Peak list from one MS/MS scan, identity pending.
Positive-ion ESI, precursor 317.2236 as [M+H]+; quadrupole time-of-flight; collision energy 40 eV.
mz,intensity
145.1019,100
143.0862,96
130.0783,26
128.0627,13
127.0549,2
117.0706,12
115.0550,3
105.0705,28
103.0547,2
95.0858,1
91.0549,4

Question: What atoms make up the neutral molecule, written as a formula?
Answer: C19H28N2O2
Question: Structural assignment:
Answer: c1cc(CC2CN(C(=O)NCC3CC(C)OC3C)C2)ccc1C
